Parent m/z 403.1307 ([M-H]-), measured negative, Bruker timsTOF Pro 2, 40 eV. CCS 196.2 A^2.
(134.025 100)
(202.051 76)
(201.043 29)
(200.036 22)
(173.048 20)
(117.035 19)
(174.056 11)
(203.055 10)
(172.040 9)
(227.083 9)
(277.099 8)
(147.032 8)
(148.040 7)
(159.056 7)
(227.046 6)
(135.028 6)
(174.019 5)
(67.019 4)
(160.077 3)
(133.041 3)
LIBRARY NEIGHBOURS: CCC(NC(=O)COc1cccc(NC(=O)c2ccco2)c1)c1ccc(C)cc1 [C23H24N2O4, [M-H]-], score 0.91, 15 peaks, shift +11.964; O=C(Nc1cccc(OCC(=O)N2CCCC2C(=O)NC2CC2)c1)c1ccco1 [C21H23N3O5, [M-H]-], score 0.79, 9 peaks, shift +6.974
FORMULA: C23H20N2O5
SMILES: CC(NC(=O)COc1cccc(NC(=O)c2ccco2)c1)c1cc2ccccc2o1
NAME: N-[3-({[1-(1-benzofuran-2-yl)ethyl]carbamoyl}methoxy)phenyl]furan-2-carboxamide
